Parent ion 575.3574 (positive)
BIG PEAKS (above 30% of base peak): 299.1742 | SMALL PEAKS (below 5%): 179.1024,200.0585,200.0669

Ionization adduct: [2M+Na]+. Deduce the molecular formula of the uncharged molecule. C16H24N2O2. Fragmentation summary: 299.1742 C16H24N2NaO2+. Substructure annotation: methoxy; urea; benzene ring. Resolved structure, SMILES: COCc1cccc(CNC(=O)N(C)C(C)C2CC2)c1. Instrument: Bruker timsTOF Pro 2. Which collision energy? 40 eV. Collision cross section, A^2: 224.7.
